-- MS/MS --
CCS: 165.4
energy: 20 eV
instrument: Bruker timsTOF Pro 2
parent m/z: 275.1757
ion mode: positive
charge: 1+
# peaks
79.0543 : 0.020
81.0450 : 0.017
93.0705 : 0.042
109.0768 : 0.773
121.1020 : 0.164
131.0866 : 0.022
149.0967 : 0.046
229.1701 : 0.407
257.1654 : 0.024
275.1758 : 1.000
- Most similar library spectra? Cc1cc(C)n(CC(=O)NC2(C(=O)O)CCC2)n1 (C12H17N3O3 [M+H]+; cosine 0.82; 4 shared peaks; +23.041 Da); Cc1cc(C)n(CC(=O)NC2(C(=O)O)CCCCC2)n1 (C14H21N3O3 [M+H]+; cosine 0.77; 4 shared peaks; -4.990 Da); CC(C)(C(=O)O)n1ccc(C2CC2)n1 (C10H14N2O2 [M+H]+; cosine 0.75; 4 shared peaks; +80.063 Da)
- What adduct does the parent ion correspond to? [M+H]+
- Candidate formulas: C16H22N2O2 (+1.1 ppm), C9H22N8S (-1.4 ppm), C13H23FN2O3 (-3.1 ppm), C14H27O3P (-5.0 ppm); 9 CHNOPSFCl formulas within 10 ppm
- what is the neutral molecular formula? C16H22N2O2
- Annotation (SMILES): O=C(O)C1(n2cc(C3CC3)cn2)CCCC2(CCC2)C1
- Annotated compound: 6-(4-cyclopropyl-1H-pyrazol-1-yl)spiro[3.5]nonane-6-carboxylic acid
